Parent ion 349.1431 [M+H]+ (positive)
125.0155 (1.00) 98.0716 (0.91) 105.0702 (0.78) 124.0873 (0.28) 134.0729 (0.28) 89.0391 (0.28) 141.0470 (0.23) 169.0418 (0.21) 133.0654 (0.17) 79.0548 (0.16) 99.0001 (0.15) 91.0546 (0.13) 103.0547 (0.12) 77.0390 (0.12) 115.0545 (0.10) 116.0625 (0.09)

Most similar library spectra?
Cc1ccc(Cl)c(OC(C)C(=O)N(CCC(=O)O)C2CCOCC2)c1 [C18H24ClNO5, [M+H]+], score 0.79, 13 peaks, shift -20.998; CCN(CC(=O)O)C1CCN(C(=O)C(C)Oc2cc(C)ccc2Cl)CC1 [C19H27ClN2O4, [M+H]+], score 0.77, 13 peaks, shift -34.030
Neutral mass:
348.1353
Formula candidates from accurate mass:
C17H21ClN4O2 (+1.5 ppm), C11H25FN2O7S (-2.4 ppm), C14H24F4O3S (-6.9 ppm), C17H26ClFO2S (+9.2 ppm); 82 CHNOPSFCl formulas within 10 ppm
MolecularFormula:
C17H21ClN4O2
Diagnostic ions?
125.0155 = chlorobenzyl
Candidate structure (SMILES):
Cc1ccc(Cl)c(OC(C)C(=O)N2CC(n3nc(C)nc3C)C2)c1
Which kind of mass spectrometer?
Bruker timsTOF Pro 2
Energy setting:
60 eV
CCS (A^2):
182.8
